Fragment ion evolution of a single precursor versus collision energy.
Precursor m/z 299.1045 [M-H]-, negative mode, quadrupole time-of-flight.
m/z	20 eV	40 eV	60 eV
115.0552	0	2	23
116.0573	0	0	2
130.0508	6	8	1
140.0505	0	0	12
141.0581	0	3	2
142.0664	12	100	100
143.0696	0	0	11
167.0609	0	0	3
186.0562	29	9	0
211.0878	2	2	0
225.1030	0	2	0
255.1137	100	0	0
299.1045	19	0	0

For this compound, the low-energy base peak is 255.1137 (C15H15N2O2-) and the high-energy base peak is 142.0664 (C10H8N-).
Fragment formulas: 255.1137 C15H15N2O2-, 142.0664 C10H8N-, 140.0505 C10H6N-
Deduce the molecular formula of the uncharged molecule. C16H16N2O4
Annotated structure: O=C(O)C1COCCN1C(=O)c1ccc(-c2ccccc2)[nH]1
Compound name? 4-(5-phenyl-1H-pyrrole-2-carbonyl)morpholine-3-carboxylic acid
